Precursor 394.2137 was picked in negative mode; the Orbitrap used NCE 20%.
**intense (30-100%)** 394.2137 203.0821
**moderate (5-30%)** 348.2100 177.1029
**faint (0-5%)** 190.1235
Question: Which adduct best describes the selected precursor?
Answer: [M-H]-
Question: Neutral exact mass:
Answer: 395.2209
Question: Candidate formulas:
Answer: C23H29N3O3 (+0.2 ppm), C13H27F2N9O3 (+1.2 ppm), C10H28F3N9O4 (-1.7 ppm), C20H36ClF2NS (-3.9 ppm), C13H30FN9O2S (-4.4 ppm); 26 CHNOPSFCl formulas within 5 ppm
Question: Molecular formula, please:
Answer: C23H29N3O3
Question: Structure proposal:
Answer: C(NC(=O)C(C)NC(=O)C(c1ccccc1)N1CCC(O)CC1)c1ccccc1
